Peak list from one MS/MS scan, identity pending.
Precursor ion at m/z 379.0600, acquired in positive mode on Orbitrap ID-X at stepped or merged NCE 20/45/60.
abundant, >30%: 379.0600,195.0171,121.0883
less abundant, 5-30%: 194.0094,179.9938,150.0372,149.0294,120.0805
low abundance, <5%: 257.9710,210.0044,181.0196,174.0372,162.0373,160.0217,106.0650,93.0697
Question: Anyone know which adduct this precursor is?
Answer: [M+H]+
Question: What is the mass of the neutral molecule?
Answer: 378.0530
Question: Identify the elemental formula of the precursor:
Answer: C17H19N2O2S3+
Question: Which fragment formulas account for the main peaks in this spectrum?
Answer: 195.0171 C9H9NS2+; 194.0094 C9H8NS2+; 179.9938 C8H6NS2+; 150.0372 C8H8NS+; 149.0294 C8H7NS+; 121.0883 C8H11N+; 120.0805 C8H10N+; 106.0650 C7H8N+
Question: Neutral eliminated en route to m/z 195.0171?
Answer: C8H10NO2S
Question: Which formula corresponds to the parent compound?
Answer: C17H18N2O2S3
Question: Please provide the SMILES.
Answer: Cc1cc(C)cc(NS(=O)(=O)c2cc(-c3nc(C)cs3)sc2C)c1
